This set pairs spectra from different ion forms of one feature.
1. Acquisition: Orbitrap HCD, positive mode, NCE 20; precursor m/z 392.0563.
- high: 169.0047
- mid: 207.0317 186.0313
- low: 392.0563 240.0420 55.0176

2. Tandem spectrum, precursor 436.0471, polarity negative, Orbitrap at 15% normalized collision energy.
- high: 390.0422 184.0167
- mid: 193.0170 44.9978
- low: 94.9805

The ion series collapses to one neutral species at 391.0490 from 392.0563 as [M+H]+; 391.0489 from 436.0471 as [M+HCOO]-.
1. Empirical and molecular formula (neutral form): C18H15Cl2N3O3
2. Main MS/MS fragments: from the [M+HCOO]- precursor, 390.0422 C18H14Cl2N3O3-; 193.0170 C9H6ClN2O-; 184.0167 C8H7ClNO2-
3. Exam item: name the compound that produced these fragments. 4-chloro-N-{2-[3-(3-chlorophenyl)-1,2,4-oxadiazol-5-yl]ethyl}-3-methoxybenzamide
4. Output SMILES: COc1cc(C(=O)NCCc2nc(-c3cccc(Cl)c3)no2)ccc1Cl
